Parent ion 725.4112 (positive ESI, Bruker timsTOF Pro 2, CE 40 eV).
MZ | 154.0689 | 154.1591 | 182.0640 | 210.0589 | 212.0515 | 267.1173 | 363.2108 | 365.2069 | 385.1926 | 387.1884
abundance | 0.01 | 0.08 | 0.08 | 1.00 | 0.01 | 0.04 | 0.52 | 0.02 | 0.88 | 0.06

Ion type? [2M+H]+
Determine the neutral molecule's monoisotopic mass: 362.2028
Elemental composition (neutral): C20H30N2O2S
Assign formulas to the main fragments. 210.0589 C10H12NO2S+; 182.0640 C9H12NOS+; 154.1591 C10H20N+
Rings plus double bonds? 7
Which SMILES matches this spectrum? CC1CCC(N(C(=O)Cn2c3c(sc2=O)CCCCC3)C2CC2)CC1
Any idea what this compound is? N-cyclopropyl-N-(4-methylcyclohexyl)-2-{2-oxo-2H,3H,4H,5H,6H,7H,8H-cyclohepta[d][1,3]thiazol-3-yl}acetamide
